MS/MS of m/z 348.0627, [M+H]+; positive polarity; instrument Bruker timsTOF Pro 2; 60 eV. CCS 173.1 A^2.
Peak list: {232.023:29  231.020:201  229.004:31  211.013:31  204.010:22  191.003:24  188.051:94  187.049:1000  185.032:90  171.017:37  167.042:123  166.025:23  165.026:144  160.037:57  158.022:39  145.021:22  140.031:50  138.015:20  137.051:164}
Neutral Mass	347.0551
Formula	C13H12F3N3O3S
Groups	amide; imide; nitrile; carbamate; thioether; pyridine; trifluoromethyl
Smiles	CCOC(=O)NC(=O)CSc1nc(C)cc(C(F)(F)F)c1C#N
